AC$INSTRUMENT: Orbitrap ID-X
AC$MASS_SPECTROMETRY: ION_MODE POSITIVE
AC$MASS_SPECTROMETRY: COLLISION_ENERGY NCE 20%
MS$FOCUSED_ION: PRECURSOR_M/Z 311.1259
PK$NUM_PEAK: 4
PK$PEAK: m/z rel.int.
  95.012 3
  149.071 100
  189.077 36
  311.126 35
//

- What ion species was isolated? [M+H]+
- Proposed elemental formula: C15H14N6O2
- Molecular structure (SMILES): O=C(NCCn1nc(-n2cccn2)ccc1=O)c1ccccn1
